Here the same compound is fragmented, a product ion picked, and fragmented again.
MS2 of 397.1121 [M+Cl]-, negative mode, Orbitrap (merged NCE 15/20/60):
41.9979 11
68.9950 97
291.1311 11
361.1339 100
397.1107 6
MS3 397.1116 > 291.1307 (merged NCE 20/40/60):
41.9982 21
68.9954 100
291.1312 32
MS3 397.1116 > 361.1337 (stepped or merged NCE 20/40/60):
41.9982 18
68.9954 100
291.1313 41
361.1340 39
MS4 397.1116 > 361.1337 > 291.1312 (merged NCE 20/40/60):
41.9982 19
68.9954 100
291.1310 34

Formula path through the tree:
C14H20ClF6N2O2- -(C3H3ClO2)-> C11H17F6N2-
C14H20ClF6N2O2- -(ClH)-> C14H19F6N2O2- -(C3H2O2)-> C11H17F6N2-
{"formula": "C14H20F6N2O2", "smiles": "CC1(C)CC(NC(=O)C(F)(F)F)CC(C)(CNC(=O)C(F)(F)F)C1"}
